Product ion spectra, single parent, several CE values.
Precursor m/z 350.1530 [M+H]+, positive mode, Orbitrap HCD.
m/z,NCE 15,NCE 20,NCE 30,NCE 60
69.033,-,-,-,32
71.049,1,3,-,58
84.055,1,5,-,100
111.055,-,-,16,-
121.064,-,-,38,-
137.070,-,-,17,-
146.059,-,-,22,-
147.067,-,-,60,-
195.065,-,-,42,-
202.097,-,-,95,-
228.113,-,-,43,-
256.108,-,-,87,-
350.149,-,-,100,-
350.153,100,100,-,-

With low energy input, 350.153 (C17H24N3O3S+) is the prominent product ion; with high energy input, 84.055 (C3H6N3+) is.
{"fragments": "137.070 C7H9N2O+, 111.055 C5H7N2O+, 84.055 C3H6N3+, 71.049 C4H7O+, 69.033 C4H5O+", "formula": "C17H23N3O3S", "smiles": "CC(C)(C)c1ccc(S(=O)(=O)Nc2cnn(C3CCOC3)c2)cc1"}
